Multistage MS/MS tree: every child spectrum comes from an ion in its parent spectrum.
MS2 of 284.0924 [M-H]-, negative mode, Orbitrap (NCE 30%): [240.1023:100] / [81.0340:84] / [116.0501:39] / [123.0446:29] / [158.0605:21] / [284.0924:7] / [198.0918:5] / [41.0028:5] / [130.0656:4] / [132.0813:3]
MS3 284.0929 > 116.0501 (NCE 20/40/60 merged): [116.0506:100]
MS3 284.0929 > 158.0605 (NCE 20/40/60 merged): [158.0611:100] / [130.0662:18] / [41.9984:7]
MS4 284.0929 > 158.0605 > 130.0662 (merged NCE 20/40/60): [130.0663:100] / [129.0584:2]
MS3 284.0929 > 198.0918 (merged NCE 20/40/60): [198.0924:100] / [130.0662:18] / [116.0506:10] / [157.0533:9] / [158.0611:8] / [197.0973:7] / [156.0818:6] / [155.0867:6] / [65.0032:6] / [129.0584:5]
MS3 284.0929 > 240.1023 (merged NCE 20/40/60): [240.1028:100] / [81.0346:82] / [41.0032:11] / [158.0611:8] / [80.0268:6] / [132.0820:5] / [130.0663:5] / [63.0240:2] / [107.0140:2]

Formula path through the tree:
C16H14NO4- -(C8H8O4)-> C8H6N-
C16H14NO4- -(C6H6O3)-> C10H8NO- -(CO)-> C9H8N-
C16H14NO4- -(C3H2O3)-> C13H12NO-
C16H14NO4- -(CO2)-> C15H14NO2-
Which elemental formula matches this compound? C16H15NO4. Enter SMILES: Cc1ccc(C(=O)N2CC(CC(=O)O)c3ccccc32)o1.
